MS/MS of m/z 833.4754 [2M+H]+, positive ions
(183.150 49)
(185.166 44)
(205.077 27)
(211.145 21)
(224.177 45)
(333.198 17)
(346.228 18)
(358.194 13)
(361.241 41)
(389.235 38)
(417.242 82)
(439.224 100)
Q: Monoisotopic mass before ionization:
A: 416.2336
Q: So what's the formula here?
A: C21H29FN6O2
Q: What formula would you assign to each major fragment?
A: 333.198 C19H26FN2O2+, 211.145 C11H19N2O2+, 185.166 C10H21N2O+, 183.150 C10H19N2O+
Q: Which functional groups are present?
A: amide, benzene ring, piperidine, aryl fluoride
Q: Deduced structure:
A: Cc1nnnn1C(Cc1ccc(F)cc1)C(=O)N1CCC(C(=O)N(C)C(C)C)CC1
Q: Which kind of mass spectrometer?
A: Bruker timsTOF Pro 2
Q: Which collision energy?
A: 40 eV
Q: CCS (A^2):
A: 288.2
